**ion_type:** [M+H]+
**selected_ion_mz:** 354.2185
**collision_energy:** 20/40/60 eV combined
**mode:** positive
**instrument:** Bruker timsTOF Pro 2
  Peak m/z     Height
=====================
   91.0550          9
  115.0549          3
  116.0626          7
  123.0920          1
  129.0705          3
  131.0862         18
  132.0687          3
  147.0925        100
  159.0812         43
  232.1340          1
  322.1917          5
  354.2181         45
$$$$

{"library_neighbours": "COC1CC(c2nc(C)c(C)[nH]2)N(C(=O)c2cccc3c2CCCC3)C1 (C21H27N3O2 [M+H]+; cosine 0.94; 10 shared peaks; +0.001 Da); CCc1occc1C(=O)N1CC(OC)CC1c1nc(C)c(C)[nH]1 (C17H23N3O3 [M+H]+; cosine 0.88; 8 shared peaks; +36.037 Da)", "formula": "C21H27N3O2", "precursor_ion": "C21H28N3O2+", "groups": "amide, methoxy, benzene ring, pyrrolidine, imidazole", "smiles": "COC1CC(c2nc(C)c(C)[nH]2)N(C(=O)c2ccc(C)c3c2CCC3)C1"}
